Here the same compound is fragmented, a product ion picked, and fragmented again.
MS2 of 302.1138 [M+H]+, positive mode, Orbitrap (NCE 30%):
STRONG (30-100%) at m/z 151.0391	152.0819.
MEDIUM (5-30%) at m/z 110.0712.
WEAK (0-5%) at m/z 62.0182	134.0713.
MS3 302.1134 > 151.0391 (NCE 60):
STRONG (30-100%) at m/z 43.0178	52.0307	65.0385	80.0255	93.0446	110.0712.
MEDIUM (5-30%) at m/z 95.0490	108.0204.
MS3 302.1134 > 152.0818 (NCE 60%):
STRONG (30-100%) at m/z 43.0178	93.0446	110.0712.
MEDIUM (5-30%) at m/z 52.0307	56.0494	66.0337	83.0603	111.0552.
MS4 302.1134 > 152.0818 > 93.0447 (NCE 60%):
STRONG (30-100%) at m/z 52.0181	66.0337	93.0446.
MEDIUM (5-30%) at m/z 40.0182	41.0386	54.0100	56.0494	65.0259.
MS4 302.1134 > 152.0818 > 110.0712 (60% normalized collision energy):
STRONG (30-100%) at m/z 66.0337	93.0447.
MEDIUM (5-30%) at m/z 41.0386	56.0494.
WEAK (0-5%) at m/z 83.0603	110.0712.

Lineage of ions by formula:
C15H16N3O4+ -(C7H9N3O)-> C8H7O3+
Molecular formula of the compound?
C15H15N3O4
Structure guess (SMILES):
COc1ccc(Oc2ncccc2NC(C)=O)c(C(N)=O)c1
